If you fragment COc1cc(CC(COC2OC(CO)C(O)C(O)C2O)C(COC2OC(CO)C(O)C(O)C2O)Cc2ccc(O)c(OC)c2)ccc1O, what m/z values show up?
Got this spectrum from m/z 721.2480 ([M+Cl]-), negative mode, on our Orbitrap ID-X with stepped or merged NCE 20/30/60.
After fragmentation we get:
**high (above 30% of base peak)** 523.2168; 685.2692 [C32H45O16-]; 721.2462
**mid (5-30%)** 59.0134 [C2H3O2-]; 71.0134 [C3H3O2-]; 89.0239 [C3H5O3-]; 101.0241 [C4H5O3-]; 119.0344 [C4H7O4-]; 165.0553; 307.1286; 361.1643
